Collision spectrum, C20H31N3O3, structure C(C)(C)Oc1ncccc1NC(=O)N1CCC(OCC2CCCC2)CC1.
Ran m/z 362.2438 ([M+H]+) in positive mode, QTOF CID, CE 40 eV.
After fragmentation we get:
strong (>30%): 137.0350 [C6H5N2O2+] 84.0809 [C5H10N+]
medium (5-30%): 128.0713 [C6H10NO2+] 184.1705 [C11H22NO+] 119.0245 [C6H3N2O+]
weak (<5%): 109.0401 [C5H5N2O+] 83.0859 [C6H11+]
Ion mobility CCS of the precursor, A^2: 201.7
